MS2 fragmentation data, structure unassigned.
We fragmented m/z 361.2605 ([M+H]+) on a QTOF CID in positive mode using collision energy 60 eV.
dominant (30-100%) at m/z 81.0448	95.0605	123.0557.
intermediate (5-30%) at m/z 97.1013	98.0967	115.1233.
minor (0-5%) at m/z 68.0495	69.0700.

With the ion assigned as [M+H]+, the free molecule has mass 361.2605 - 1.0073 = 360.2532.
18 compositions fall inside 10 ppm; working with C20H32N4O2 (+1.9 ppm; RDBE 7).
Assigned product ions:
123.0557 C6H7N2O+, loss of C14H26N2O
115.1233 C6H15N2+, loss of C14H18N2O2
98.0967 C6H12N+, loss of C14H21N3O2
97.1013 C7H13+, loss of C13H20N4O2
95.0605 C5H7N2+, loss of C15H26N2O2
81.0448 C4H5N2+, loss of C16H28N2O2
69.0700 C5H9+, loss of C15H24N4O2
Possible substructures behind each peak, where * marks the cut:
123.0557 *C(=O)CCc1c[nH]cn1
115.1233 *NCC1CN(*)CC1C
98.0967 *CC1CN(*)CC1C
97.1013 *CC1CCCCC1
Pretty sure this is rac-2-cyclohexyl-N-{[(3R,4S)-1-[3-(1H-imidazol-4-yl)propanoyl]-4-methylpyrrolidin-3-yl]methyl}acetamide, C20H32N4O2, SMILES C(NC(=O)CC1CCCCC1)C1CN(C(=O)CCc2c[nH]cn2)CC1C.
Isomeric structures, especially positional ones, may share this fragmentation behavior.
